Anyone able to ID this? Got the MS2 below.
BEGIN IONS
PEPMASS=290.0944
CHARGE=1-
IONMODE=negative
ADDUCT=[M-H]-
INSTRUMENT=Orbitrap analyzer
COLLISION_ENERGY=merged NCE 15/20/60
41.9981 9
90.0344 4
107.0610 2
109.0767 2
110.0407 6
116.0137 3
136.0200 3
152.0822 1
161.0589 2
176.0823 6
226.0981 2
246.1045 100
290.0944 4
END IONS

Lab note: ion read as [M-H]-, so M = 290.0944 + 1.0073 = 291.1017 Da.
How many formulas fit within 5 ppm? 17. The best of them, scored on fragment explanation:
C14H14FN3O3 -0.8 ppm, 100%
C6H16ClF2N7O2 -1.8 ppm, 86%
C11H15F2N3O4 -4.8 ppm, 97%
Peak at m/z 226.0981: consistent with C13H12N3O- from C14H14FN3O3, impossible for C11H15F2N3O4.
Looks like C14H14FN3O3 is the answer: fragments fit, -0.8 ppm, RDBE 9.
Going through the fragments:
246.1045 C13H13FN3O-, loss of carbon dioxide (CO2)
136.0200 C7H3FNO-, loss of C7H10N2O2
110.0407 C6H5FN-, loss of C8H8N2O3
90.0344 C6H4N-, loss of C8H9FN2O3
41.9981 CNO-, loss of C13H13FN2O2; cyanate
Each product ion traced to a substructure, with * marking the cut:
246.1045 *c1cc(NC(=O)c2c(C)nn(C)c2C)ccc1F
110.0407 *Nc1ccc(F)c(*)c1
Our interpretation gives 2-fluoro-5-(1,3,5-trimethyl-1H-pyrazole-4-amido)benzoic acid (C14H14FN3O3): Cc1nn(C)c(C)c1C(=O)Nc1ccc(F)c(C(=O)O)c1
